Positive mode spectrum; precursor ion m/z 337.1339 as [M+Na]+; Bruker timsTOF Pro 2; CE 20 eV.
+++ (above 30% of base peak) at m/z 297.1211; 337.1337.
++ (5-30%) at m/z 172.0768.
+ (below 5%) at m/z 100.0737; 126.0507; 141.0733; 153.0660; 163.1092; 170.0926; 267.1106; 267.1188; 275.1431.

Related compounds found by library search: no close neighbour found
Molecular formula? C15H20F2N2O3
Which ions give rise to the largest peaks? 297.1211 C15H18N2NaO3+, 267.1106 C14H16N2NaO2+, 170.0926 C10H13NNa+
Functional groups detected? amide, methoxy, aniline nitrogen, benzene ring, pyrrolidine
Compound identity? N-{1-[2-(difluoromethoxy)phenyl]pyrrolidin-3-yl}-3-methoxypropanamide
Which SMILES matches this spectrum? COCCC(=O)NC1CCN(c2ccccc2OC(F)F)C1
